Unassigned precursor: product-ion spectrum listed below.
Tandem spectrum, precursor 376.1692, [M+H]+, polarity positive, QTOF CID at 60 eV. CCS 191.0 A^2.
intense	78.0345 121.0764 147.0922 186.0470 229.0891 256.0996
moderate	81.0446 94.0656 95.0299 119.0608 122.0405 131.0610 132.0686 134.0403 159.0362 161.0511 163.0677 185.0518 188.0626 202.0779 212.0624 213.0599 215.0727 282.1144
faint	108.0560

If [M+H]+ is correct, the neutral compound is 376.1692 - 1.0073 = 375.1619 Da.
10 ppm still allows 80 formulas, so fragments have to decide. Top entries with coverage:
C17H19F2N7O 0.0 ppm, 100%
C11H21N9O6 +1.2 ppm, 88%
C19H23ClFN5 -1.8 ppm, 99%
C20H18FN7 +3.1 ppm, 100%
C13H26N7O2PS +3.4 ppm, 96%
Parsimony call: C20H18FN7 (+3.1 ppm, RDBE 15) beats C17H19F2N7O, which covers the fragments equally but needs more heteroatom kinds.
Fragment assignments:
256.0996 C13H11FN5+, loss of C7H8N2
215.0727 C11H8FN4+, loss of C9H11N3
213.0599 C11H6FN4+, loss of C9H13N3
147.0922 C9H11N2+, loss of C11H8FN5
121.0764 C7H9N2+, loss of C13H10FN5
119.0608 C7H7N2+, loss of C13H12FN5
95.0299 C6H4F+, loss of C14H15N7
81.0446 C4H5N2+, loss of C16H14FN5
78.0345 C5H4N+, loss of C15H15FN6
Note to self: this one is Fc1ccc(-n2ncc3c(N4CCN(c5ccccn5)CC4)ncnc32)cc1, C20H18FN7.
